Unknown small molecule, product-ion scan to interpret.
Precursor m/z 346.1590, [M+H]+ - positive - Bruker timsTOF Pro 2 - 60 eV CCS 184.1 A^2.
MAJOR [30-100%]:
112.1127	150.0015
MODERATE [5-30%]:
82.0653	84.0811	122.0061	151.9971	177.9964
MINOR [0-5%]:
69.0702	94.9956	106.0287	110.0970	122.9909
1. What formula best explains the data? C18H23N3O2S
2. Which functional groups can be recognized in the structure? amide, tertiary amine, piperidine, furan, thiazole
3. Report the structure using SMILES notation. C(C)N1CCC(N(C(=O)c2cnc(-c3ccco3)s2)C2CC2)CC1
